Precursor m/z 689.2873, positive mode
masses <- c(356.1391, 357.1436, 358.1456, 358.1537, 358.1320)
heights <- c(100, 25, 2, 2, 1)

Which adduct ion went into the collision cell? [2M+Na]+
Predicted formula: C17H20FN3O3
Instrument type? Bruker timsTOF Pro 2
Which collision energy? 40 eV
Collision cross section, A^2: 263.5
